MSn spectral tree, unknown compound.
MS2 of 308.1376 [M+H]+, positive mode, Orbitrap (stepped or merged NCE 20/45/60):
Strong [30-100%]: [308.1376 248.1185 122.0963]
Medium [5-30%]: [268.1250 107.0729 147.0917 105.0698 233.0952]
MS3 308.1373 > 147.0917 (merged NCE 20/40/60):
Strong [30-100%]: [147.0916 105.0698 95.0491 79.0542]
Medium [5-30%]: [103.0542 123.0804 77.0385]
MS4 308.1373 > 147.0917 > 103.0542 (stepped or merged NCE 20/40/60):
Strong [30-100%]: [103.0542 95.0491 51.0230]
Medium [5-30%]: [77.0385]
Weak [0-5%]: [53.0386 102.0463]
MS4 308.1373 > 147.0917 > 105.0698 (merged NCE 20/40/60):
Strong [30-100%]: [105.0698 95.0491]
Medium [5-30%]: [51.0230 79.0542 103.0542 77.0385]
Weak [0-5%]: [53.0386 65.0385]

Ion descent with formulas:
C16H17F3N3+ -(C7H6F3N)-> C9H11N2+ -(CH4N2)-> C8H7+
C16H17F3N3+ -(C7H6F3N)-> C9H11N2+ -(CH2N2)-> C8H9+
{"formula": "C16H16F3N3", "smiles": "Cc1cc(C)cc(NC(N)=Nc2ccccc2C(F)(F)F)c1", "name": "1A-116"}
